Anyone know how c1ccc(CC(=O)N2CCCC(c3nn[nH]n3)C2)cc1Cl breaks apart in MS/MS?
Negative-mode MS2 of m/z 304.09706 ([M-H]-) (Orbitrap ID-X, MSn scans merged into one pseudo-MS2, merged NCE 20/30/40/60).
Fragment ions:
dominant, above 30% of base peak: 152.09381 [C6H10N5-] / 42.00953
intermediate, 5-30%: 124.08789 [C6H10N3-] / 107.06148
minor, below 5%: 304.09644 [C14H15ClN5O-]
